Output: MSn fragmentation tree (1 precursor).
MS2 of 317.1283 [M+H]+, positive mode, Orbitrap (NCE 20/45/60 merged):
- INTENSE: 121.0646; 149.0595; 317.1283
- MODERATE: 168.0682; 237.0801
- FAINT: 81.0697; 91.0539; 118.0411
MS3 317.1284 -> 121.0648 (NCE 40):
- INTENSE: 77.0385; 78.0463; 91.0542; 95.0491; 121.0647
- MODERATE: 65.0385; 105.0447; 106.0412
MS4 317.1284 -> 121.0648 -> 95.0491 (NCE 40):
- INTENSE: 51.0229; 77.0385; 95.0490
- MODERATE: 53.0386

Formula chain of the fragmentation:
C20H17N2O2+ -(C12H8N2O)-> C8H9O+ -(C2H2)-> C6H7O+
{"formula": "C20H16N2O2", "smiles": "c1c2ccccc2cc2c1ncn2Cc1ccc(OC(C)=O)cc1"}
